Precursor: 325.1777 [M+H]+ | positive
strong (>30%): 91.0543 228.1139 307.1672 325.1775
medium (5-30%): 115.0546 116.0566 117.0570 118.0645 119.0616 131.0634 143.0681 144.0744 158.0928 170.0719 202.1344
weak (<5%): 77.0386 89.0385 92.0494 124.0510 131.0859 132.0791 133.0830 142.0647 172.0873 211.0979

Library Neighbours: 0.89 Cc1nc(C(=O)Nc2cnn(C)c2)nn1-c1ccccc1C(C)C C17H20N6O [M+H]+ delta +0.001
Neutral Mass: 324.1699
Formula: C17H20N6O
Fragments: 307.1672 C17H19N6+; 228.1139 C13H14N3O+; 202.1344 C12H16N3+; 170.0719 C10H8N3+; 91.0543 C7H7+
Diagnostic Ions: 91.0543 = benzyl/tropylium, 77.0386 = phenyl
Name: 5-methyl-N-(1-methyl-1H-pyrazol-3-yl)-1-[2-(propan-2-yl)phenyl]-1H-1,2,4-triazole-3-carboxamide
Smiles: N(C(=O)c1nc(C)n(-c2ccccc2C(C)C)n1)c1ccn(C)n1
Instrument: Bruker timsTOF Pro 2
Collision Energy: stepped 20/40/60 eV
Ccs: 184.5
